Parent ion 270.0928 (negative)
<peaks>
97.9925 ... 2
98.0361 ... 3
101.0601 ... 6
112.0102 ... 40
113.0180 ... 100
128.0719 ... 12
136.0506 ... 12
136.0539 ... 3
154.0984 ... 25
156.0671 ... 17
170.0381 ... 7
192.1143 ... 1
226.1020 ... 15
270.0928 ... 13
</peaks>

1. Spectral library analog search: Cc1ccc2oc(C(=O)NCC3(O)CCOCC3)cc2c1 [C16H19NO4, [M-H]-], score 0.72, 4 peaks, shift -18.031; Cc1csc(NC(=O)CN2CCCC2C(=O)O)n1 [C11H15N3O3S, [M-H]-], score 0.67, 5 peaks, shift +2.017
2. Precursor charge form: [M-H]-
3. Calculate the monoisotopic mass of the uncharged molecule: 271.0991
4. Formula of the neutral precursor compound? C11H17N3O3S
5. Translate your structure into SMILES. CCCC(NCC(=O)Nc1nc(C)cs1)C(=O)O
6. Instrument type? Bruker timsTOF Pro 2
7. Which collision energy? 20/40/60 eV combined
8. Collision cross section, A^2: 164.3
